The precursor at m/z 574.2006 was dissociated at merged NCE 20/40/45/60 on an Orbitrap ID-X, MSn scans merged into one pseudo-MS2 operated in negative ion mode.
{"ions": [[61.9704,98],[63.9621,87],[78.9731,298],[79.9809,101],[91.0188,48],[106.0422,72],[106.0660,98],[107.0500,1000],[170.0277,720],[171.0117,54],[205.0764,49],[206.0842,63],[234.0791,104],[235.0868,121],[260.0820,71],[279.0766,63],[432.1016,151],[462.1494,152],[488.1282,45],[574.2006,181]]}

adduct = [M-H]-
neutral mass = 575.2090
precursor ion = C31H32N3O6S-
fragments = 170.0277 C7H8NO2S-; 107.0500 C7H7O-; 78.9731 HNO2S-
formula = C31H33N3O6S
rdbe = 17
class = Benzene and substituted derivatives / Benzenesulfonamides
groups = amide, methoxy, sulfonamide, carbamate, benzene ring, indole
name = zafirlukast
smiles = COc1cc(C(=O)NS(=O)(=O)c2ccccc2C)ccc1Cc1cn(C)c2ccc(NC(=O)OC3CCCC3)cc12
